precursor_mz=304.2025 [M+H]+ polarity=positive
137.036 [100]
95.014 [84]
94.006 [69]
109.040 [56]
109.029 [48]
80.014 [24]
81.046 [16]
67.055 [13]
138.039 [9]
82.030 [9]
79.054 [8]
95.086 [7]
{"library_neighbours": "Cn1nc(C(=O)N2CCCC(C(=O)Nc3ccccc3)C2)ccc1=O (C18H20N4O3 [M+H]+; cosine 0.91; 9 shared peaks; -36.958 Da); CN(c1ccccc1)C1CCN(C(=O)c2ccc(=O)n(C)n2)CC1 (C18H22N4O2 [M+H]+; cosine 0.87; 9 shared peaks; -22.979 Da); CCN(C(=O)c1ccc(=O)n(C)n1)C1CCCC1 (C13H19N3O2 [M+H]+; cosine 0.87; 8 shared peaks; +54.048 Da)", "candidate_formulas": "C17H25N3O2 (+1.8 ppm), C12H25F4N3O (+6.1 ppm), C14H29N3O2S (-9.3 ppm); 10 CHNOPSFCl formulas within 10 ppm", "formula": "C17H25N3O2", "smiles": "Cn1nc(C(=O)N2CCCC3(CCCCCC3)C2)ccc1=O", "instrument": "Bruker timsTOF Pro 2", "collision_energy": "60 eV", "ccs": "173.8"}
